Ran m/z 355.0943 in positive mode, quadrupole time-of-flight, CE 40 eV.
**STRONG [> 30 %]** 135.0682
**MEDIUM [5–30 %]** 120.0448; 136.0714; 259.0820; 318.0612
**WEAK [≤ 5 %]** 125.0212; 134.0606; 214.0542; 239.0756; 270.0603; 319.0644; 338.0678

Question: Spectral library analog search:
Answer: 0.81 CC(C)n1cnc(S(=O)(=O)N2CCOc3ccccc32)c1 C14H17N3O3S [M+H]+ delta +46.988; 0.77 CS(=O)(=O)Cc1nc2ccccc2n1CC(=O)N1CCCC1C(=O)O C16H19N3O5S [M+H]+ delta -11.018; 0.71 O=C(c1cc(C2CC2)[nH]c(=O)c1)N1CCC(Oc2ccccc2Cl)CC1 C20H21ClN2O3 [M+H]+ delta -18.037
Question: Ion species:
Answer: [M+NH4]+
Question: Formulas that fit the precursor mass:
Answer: C13H14F3NO4S (+2.7 ppm), C13H17F2NO3S2 (-3.9 ppm), C11H12ClN9S (-6.0 ppm), C10H18F3NO4S2 (-7.3 ppm), C8H13ClFN9OS (-9.4 ppm); 96 CHNOPSFCl formulas within 10 ppm
Question: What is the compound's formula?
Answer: C13H14F3NO4S
Question: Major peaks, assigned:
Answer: 318.0612 C13H14F2NO4S+; 135.0682 C8H9NO+; 125.0212 C4H4F3O+
Question: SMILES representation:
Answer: CS(=O)(=O)c1ccc2c(c1)N(C(=O)CCC(F)(F)F)CCO2
Question: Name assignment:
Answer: 4,4,4-trifluoro-1-(6-methanesulfonyl-3,4-dihydro-2H-1,4-benzoxazin-4-yl)butan-1-one
